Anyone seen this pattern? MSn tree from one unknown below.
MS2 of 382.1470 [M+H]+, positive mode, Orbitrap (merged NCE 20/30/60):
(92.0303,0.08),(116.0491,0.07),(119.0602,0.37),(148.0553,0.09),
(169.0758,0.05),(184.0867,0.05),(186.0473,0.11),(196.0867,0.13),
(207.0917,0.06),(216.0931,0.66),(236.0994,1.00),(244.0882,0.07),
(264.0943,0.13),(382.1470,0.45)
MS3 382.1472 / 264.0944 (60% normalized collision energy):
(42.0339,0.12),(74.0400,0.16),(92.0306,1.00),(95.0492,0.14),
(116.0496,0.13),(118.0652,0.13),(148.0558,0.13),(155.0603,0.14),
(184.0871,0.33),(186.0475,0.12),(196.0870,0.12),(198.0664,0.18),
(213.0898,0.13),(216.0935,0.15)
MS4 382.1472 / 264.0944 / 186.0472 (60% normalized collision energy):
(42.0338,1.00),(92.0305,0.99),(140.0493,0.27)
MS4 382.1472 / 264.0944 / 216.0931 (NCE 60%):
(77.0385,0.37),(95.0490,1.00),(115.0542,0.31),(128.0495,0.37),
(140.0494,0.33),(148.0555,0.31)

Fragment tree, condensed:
C20H18F2N5O+, minus C7H6N2 gives C13H12F2N3O+, minus C6H6 gives C7H6F2N3O+
C20H18F2N5O+, minus C7H6N2 gives C13H12F2N3O+, minus CHFO gives C12H11FN3+
Formula	C20H17F2N5O
Smiles	Cn1ncc(NC(=O)C(c2ccccc2)n2cnc3ccccc32)c1C(F)F
